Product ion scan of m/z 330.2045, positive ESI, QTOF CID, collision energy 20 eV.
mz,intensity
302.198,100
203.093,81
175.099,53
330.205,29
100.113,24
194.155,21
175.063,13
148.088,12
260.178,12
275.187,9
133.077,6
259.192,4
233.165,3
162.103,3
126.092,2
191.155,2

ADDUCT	[M+H]+
NEUTRAL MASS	329.1964
PRECURSOR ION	C16H24N7O+
FRAGMENTS	194.155 C12H20NO+, 133.077 C8H9N2+, 100.113 C6H14N+
FORMULA	C16H23N7O
RDBE	9
GROUPS	amide; aniline nitrogen; piperidine
SMILES	CC1CCCCN1C(=O)C1CCN(c2cncc3nnnn23)CC1
